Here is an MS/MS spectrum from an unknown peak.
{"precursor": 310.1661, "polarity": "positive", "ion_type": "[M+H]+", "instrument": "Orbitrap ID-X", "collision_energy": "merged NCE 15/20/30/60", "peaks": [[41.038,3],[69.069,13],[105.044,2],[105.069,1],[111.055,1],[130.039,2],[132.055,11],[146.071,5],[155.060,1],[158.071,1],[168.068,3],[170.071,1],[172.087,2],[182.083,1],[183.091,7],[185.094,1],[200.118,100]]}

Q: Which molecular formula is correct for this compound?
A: C17H19N5O
Q: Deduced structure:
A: Cc1ccc(OCC2CCN(c3ncccc3C#N)CC2)nn1
